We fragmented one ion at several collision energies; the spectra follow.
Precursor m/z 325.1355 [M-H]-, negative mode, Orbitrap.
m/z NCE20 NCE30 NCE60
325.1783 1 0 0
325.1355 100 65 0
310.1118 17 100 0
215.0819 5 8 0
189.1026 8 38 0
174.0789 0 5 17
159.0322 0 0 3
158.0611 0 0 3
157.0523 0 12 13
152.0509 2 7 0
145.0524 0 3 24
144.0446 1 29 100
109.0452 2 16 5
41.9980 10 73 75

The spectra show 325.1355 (C19H18FN2O2-) as the strongest signal at low energy, with 144.0446 (C9H6NO-) taking its place at high energy.
Peak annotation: 310.1118 C18H15FN2O2-; 189.1026 C11H13N2O-; 174.0789 C10H10N2O-; 157.0523 C10H7NO-; 145.0524 C9H7NO-; 144.0446 C9H6NO-; 109.0452 C7H6F-; 41.9980 CNO-. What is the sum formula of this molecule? C19H19FN2O2. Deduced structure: c1cc2[nH]cc(CCNC(=O)Cc3ccc(F)cc3)c2cc1OC.
